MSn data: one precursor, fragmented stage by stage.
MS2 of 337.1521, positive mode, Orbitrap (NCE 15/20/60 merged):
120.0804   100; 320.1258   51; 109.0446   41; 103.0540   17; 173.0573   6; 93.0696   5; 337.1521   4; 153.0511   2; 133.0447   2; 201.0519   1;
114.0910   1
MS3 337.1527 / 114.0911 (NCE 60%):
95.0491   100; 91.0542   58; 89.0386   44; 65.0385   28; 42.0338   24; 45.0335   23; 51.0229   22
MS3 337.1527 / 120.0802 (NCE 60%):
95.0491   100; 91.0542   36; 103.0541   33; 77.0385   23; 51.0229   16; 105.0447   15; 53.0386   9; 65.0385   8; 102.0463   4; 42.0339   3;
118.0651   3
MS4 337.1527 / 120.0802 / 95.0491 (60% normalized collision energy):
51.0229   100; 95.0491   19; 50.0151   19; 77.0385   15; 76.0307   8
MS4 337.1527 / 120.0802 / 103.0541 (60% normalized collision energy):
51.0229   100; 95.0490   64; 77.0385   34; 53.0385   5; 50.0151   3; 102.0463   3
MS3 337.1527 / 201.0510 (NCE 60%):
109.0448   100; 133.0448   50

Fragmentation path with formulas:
C18H20F3N2O+, minus C10H10F3NO gives C8H10N+, minus H3N gives C8H7+
Anyone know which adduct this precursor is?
[M+H]+
What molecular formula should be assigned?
C18H19F3N2O
What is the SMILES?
C(N)(CNC(=O)CC(c1ccccc1)C(F)(F)F)c1ccccc1
